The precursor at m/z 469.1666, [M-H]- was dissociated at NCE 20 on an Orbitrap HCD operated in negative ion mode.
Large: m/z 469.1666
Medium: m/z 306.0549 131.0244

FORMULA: C22H26N6O4S
GROUPS: amide; sulfonamide; pyridine; piperidine; piperazine; furan; pyrazole
SMILES: O=C(C1CCN(S(=O)(=O)c2ccc(-c3ccn[nH]3)o2)CC1)N1CCN(c2ccccn2)CC1
NAME: 1-(1-{[5-(1H-PYRAZOL-5-YL)FURAN-2-YL]SULFONYL}PIPERIDINE-4-CARBONYL)-4-(PYRIDIN-2-YL)PIPERAZINE
